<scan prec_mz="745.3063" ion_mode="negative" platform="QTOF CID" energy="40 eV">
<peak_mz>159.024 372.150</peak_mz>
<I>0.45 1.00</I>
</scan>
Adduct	[2M-H]-
Formula	C18H23N5O2S
Fragments	372.150 C18H22N5O2S-; 159.024 C5H7N2O2S-
Groups	aniline nitrogen, sulfonamide, benzene ring, imidazole, pyrazole
Name	N-(2-cyclohexyl-1H-1,3-benzodiazol-5-yl)-1-ethyl-1H-pyrazole-4-sulfonamide
Smiles	CCn1cc(S(=O)(=O)Nc2ccc3[nH]c(C4CCCCC4)nc3c2)cn1
